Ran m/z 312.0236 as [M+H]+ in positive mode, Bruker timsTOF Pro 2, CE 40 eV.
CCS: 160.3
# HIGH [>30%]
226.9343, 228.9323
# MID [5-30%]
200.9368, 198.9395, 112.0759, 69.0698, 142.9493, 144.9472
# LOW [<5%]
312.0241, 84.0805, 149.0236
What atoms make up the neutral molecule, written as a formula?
C13H14BrNO3
Assigned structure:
O=C(c1cc(Br)c2c(c1)OCO2)N1CCCCC1
